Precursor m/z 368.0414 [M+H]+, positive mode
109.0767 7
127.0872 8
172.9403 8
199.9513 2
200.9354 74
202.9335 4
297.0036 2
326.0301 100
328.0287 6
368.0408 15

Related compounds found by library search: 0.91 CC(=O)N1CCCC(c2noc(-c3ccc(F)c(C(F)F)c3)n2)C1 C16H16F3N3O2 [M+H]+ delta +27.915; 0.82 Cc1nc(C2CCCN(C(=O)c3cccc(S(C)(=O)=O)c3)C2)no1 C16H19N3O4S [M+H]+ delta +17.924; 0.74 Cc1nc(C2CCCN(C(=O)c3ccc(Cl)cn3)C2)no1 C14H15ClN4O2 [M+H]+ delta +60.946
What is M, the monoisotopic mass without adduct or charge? 367.0332
Elemental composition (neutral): C15H15BrFN3O2
Which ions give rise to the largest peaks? 326.0301 C13H14BrFN3O+; 172.9403 C6H3BrF+
SMILES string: CC(=O)N1CCCC(c2noc(-c3ccc(Br)cc3F)n2)C1
Instrument: Bruker timsTOF Pro 2
Energy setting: stepped 20/40/60 eV
Collision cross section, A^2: 171.9
